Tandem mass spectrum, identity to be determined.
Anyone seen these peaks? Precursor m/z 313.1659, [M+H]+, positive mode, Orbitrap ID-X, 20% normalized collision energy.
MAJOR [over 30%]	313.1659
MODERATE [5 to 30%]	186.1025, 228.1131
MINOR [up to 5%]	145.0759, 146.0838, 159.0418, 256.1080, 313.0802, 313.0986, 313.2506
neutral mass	312.1586
precursor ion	C17H21N4O2+
fragments	228.1131 C13H14N3O+, 186.1025 C11H12N3+
formula	C17H20N4O2
rdbe	10
groups	amide; benzene ring; morpholine
smiles	Cc1nc2ccccc2nc1N1CCOC(C(=O)NC2CC2)C1
name	N-cyclopropyl-4-(3-methylquinoxalin-2-yl)morpholine-2-carboxamide
